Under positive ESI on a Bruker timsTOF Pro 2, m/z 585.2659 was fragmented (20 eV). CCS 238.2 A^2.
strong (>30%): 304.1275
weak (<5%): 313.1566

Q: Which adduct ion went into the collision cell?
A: [2M+Na]+
Q: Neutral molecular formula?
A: C13H19N3O4
Q: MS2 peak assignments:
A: 304.1275 C13H19N3NaO4+
Q: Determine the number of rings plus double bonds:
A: 6
